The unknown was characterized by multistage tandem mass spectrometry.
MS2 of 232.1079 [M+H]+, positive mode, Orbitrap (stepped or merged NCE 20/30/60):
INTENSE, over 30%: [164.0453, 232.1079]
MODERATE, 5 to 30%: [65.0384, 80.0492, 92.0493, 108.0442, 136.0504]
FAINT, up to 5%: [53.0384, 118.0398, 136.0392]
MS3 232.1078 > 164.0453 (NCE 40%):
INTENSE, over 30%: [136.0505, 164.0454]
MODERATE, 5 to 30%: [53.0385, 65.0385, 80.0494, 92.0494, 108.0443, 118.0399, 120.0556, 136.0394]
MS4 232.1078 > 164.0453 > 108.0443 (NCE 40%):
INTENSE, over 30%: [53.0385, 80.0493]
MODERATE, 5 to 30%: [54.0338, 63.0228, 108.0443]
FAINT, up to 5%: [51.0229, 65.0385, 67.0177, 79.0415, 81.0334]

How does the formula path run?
C12H14N3O2+ -(C5H8)-> C7H6N3O2+ -(CN2O)-> C6H6NO+
- Which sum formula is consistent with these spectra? C12H13N3O2
- Please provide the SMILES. O=C(O)c1cnc2c(cnn2C2CCCC2)c1
